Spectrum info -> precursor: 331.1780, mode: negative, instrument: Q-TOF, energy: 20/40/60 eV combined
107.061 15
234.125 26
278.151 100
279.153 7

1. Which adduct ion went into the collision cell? [M-H]-
2. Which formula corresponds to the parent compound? C17H24N4O3
3. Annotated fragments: 278.151 C14H20N3O3-; 234.125 C12H16N3O2-; 107.061 C6H7N2-
4. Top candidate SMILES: CC1Cc2c(C(=O)N(CCC#N)C3CCOCC3)n[nH]c2C(C)O1
